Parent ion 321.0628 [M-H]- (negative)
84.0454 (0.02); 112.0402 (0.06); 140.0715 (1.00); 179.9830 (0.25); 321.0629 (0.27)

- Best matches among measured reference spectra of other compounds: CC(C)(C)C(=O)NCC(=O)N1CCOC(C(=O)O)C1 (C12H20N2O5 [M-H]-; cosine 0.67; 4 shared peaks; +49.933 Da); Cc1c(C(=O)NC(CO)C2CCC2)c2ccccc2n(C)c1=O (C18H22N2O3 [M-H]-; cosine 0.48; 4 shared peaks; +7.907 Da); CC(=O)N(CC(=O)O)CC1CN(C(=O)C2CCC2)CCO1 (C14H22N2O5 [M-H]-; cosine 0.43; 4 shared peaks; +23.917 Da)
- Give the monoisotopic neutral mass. 322.0696
- Predicted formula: C13H14ClF3N2O2
- Annotated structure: O=C(NC(CO)C1CCC1)c1ncc(C(F)(F)F)cc1Cl
- Which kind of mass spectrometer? Bruker timsTOF Pro 2
- CE: 20 eV
- Collision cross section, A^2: 168.5
